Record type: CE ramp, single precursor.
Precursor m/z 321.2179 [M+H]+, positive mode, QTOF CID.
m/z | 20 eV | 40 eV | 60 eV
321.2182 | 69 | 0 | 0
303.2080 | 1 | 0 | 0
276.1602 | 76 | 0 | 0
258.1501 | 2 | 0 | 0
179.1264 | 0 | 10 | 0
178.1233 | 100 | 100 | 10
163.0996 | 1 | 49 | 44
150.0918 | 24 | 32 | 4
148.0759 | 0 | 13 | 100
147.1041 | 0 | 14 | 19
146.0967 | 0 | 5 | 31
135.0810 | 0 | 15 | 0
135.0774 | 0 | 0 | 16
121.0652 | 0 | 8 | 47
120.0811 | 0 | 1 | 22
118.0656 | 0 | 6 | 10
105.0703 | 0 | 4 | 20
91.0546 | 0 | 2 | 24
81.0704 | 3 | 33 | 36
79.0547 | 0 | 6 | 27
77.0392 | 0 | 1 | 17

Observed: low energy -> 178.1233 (C11H16NO+) base peak; high energy -> 148.0759 (C9H10NO+) base peak.
- Give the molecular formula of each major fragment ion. 276.1602 C16H22NO3+, 178.1233 C11H16NO+, 163.0996 C10H13NO+, 150.0918 C9H12NO+, 148.0759 C9H10NO+, 147.1041 C10H13N+, 146.0967 C10H12N+, 135.0810 C9H11O+
- Formula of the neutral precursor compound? C18H28N2O3
- Any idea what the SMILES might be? COc1ccc(C(CN(C)C)NC(=O)C2CCC(O)CC2)cc1
- Substance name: N-[2-(dimethylamino)-1-(4-methoxyphenyl)ethyl]-4-hydroxycyclohexane-1-carboxamide
